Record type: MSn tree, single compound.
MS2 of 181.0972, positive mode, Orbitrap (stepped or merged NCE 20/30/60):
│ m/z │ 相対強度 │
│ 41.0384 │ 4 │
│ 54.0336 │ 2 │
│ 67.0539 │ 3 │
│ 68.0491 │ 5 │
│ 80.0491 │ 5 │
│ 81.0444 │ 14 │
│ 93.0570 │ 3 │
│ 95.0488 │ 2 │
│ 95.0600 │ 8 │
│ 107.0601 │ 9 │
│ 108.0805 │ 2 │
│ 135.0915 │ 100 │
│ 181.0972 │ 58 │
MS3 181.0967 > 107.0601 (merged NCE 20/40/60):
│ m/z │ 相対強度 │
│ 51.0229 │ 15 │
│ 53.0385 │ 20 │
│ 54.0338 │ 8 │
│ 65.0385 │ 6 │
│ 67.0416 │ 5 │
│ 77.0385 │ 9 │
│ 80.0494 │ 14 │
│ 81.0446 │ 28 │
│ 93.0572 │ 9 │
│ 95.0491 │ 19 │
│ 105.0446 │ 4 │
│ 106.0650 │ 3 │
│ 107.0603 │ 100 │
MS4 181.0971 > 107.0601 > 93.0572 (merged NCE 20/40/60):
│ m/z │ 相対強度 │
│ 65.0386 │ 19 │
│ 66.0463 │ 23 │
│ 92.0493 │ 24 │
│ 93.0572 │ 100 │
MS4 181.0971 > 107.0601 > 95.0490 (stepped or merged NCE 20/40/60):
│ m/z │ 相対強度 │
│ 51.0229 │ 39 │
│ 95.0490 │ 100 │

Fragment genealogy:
C9H13N2O2+ -(C3H6O2)-> C6H7N2+ -(N)-> C6H7N+
- In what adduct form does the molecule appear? [M+H]+
- Determine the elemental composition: C9H12N2O2
- Give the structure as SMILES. CC(C(=O)O)n1ccc(C2CC2)n1
